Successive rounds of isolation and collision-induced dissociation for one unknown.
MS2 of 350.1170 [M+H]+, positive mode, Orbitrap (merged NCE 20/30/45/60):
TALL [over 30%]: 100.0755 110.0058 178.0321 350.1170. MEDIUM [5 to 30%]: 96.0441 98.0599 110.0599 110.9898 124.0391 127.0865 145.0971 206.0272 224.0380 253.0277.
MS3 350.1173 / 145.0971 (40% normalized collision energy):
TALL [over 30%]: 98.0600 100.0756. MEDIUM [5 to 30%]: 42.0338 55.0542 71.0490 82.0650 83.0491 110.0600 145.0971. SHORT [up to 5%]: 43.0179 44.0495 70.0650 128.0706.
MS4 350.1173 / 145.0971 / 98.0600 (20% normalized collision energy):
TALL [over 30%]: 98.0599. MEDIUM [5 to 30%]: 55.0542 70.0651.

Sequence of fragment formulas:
C16H20N3O4S+, minus C10H7NO2S gives C6H13N2O2+, minus CH5NO gives C5H8NO+
1. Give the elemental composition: C16H19N3O4S
2. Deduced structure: Cc1oc(-c2cccs2)nc1CC(=O)N1CCC(O)(C(N)=O)CC1
